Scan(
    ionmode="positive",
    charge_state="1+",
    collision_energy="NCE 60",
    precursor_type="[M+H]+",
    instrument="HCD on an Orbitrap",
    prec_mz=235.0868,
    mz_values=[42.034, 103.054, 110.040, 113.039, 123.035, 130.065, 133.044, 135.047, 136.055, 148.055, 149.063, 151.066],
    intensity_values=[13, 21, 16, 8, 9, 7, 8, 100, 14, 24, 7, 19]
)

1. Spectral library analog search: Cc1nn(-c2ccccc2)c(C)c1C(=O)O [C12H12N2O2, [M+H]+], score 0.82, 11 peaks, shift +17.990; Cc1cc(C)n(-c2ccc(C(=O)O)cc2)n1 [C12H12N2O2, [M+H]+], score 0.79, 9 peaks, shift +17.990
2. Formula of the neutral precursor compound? C12H11FN2O2
3. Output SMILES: c1(C)c(C(=O)O)c(C)nn1-c1ccc(F)cc1
4. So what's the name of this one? 1-(4-fluorophenyl)-3,5-dimethyl-1H-pyrazole-4-carboxylic acid
